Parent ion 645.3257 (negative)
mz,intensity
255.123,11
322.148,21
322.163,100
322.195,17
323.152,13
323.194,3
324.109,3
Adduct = [2M-H]-
Formula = C16H25N3O2S
Precursor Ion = C32H49N6O4S2-
Instrument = Bruker timsTOF Pro 2
Collision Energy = 20 eV
Ccs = 264.4
